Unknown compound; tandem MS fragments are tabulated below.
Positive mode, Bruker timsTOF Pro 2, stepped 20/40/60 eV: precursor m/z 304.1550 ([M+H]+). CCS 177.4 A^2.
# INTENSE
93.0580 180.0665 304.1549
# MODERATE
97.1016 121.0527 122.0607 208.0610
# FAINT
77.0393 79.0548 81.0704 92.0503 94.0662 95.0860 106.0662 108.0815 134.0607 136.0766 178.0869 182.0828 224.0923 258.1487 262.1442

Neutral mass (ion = [M+H]+): 304.1550 - 1.0073 = 303.1477 Da.
Even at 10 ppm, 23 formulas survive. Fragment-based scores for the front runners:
C10H21N7O2S -0.1 ppm, 100%
C17H21NO4 +2.2 ppm, 100%
C11H22N5O3P +5.6 ppm, 100%
Tied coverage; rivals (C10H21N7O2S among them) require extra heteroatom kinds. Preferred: C17H21NO4, +2.2 ppm, RDBE 8.
Key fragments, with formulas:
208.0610 C10H10NO4+, loss of C7H12
180.0665 C9H10NO3+, loss of C8H12O
122.0607 C7H8NO+, loss of C10H14O3
121.0527 C7H7NO+, loss of C10H15O3
97.1016 C7H13+, loss of C10H9NO4
93.0580 C6H7N+, loss of C11H15O4
81.0704 C6H9+, loss of C11H13NO4
Rough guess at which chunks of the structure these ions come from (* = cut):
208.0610 *C(=O)Nc1ccc(OCC(=O)O)cc1C
180.0665 *Nc1ccc(OCC(=O)O)cc1C
122.0607 *Nc1ccc(O*)cc1C
121.0527 *Nc1ccc(O*)cc1C
In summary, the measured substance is Cc1cc(OCC(=O)O)ccc1NC(=O)CC1=CCCCC1, of composition C17H21NO4.
